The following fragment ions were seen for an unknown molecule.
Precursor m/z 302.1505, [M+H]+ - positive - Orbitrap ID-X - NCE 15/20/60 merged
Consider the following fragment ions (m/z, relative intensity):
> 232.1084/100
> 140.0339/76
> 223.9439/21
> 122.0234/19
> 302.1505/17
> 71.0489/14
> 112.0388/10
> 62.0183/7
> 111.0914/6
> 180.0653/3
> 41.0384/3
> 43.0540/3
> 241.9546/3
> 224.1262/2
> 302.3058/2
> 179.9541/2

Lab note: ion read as [M+H]+, so M = 302.1505 - 1.0073 = 301.1432 Da.
Within 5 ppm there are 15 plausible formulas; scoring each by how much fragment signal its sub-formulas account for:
C9H25ClN5O2P -0.7 ppm, 75%
C11H22F3N3OS -1.1 ppm, 79%
C13H20FN3O4 -1.9 ppm, 87%
C16H19N3O3 +1.9 ppm, 87%
C14H24NO4P -3.6 ppm, 85%
Equal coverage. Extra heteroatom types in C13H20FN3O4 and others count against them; C16H19N3O3 stands (+1.9 ppm, RDBE 9).
Candidate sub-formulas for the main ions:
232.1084 C12H14N3O2+, loss of C4H6O
122.0234 C6H4NO2+, loss of C10H16N2O
111.0914 C6H11N2+, loss of C10H9NO3
71.0489 C4H7O+, loss of C12H13N3O2
Which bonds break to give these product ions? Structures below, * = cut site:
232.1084 *Oc1ncccc1C(=O)N1CCC(C#N)CC1
122.0234 *Oc1ncccc1C(*)=O
111.0914 *N1CCC(C#N)CC1
71.0489 *C1CCOC1
Formula C16H19N3O3 - structure N#CC1CCN(C(=O)c2cccnc2OC2CCOC2)CC1.
